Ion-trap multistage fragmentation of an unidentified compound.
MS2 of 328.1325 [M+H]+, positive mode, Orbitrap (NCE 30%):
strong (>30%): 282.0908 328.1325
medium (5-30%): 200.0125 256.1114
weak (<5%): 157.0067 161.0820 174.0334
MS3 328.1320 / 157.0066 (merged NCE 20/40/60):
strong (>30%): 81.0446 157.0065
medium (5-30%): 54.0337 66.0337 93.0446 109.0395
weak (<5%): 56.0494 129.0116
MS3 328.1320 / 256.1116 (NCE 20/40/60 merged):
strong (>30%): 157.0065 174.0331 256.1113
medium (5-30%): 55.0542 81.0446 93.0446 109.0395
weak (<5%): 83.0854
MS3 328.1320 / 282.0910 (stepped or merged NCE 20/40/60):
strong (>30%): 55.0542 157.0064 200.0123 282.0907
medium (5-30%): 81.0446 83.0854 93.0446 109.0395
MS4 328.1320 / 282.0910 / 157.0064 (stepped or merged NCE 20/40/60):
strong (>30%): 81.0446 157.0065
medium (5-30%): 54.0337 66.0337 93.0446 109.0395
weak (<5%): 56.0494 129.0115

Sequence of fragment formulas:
C14H22N3O4S+, minus C9H17NO2 gives C5H5N2O2S+
C14H22N3O4S+, minus C3H4O2 gives C11H18N3O2S+
C14H22N3O4S+, minus C2H6O gives C12H16N3O3S+, minus C7H11NO gives C5H5N2O2S+
Which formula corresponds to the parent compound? C14H21N3O4S. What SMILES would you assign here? CCOC(=O)NS(=O)(=O)c1cnccc1NC1CCCCC1.
